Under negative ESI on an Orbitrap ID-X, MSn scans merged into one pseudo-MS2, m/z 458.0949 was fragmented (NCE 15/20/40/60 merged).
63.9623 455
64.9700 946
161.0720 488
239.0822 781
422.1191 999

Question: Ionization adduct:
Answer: [M+Cl]-
Question: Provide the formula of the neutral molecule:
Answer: C22H21N3O4S
Question: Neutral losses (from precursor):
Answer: ClH (hydrogen chloride) to 422.1191
Question: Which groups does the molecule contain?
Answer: lactam, sulfonamide, benzene ring, pyridine
Question: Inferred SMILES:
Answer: CCN1C(=O)c2cc(S(=O)(=O)NCc3cccc(C)c3)ccc2Oc2cccnc21
Question: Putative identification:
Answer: 11-ethyl-N-(3-methylbenzyl)-10-oxo-10,11-dihydropyrido[3,2-b][1,4]benzoxazepine-8-sulfonamide
